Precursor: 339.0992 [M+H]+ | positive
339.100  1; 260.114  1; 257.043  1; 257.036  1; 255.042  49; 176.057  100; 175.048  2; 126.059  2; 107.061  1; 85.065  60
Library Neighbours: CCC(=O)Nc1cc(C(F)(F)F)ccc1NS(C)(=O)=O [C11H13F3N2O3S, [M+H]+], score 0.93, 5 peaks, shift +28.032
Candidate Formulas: C13H17F3N2O3S (+2.1 ppm), C7H18F3N6O2PS (+5.2 ppm), C13H23ClN2O2S2 (+8.8 ppm), C10H13F3N6O4 (-9.2 ppm); 98 CHNOPSFCl formulas within 10 ppm
Formula: C13H17F3N2O3S
Fragments: 255.042 C8H10F3N2O2S+, 85.065 C5H9O+
Name: N-[2-methanesulfonamido-5-(trifluoromethyl)phenyl]-3-methylbutanamide
Smiles: CC(C)CC(=O)Nc1cc(C(F)(F)F)ccc1NS(C)(=O)=O
Instrument: Bruker timsTOF Pro 2
Collision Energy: 20/40/60 eV combined
Ccs: 173.2
